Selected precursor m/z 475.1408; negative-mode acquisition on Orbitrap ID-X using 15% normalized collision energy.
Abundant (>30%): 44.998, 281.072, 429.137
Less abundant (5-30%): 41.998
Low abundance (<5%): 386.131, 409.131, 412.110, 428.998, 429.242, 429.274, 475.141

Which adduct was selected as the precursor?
[M+HCOO]-
Formula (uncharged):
C24H19FN4O3
Elemental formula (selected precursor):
C25H20FN4O5-
For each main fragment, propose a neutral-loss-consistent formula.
429.137 C24H18FN4O3-; 412.110 C24H15FN3O3-; 41.998 CNO-
In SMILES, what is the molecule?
NC(=O)Nc1ccc(CNC(=O)c2ccccc2-c2ncc(-c3ccc(F)cc3)o2)cc1
